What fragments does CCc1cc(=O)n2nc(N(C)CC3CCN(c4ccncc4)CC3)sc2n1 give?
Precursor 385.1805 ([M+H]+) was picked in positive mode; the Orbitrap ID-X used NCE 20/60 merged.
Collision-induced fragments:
mz <- c(107.060, 108.068, 120.068, 121.076, 133.076, 147.092, 175.123, 385.180)
intensity <- c(24, 12, 7, 12, 7, 13, 62, 100)
ann <- c("C6H7N2+", "C6H8N2+", "C7H8N2+", "C7H9N2+", "C8H9N2+", "C9H11N2+", "C11H15N2+", "C19H25N6OS+")
